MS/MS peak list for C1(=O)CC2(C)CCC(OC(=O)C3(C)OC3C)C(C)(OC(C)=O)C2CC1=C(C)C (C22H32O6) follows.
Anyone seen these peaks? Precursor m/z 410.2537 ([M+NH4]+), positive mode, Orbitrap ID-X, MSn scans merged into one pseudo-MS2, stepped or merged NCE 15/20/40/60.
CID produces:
strong (>30%): 95.0855 [C7H11+] 123.0804 [C8H11O+] 217.1590 [C15H21O+] 333.2063 [C20H29O4+]
medium (5-30%): 55.0543 [C4H7+] 67.0542 [C5H7+] 91.0542 [C7H7+] 105.0698 [C8H9+]
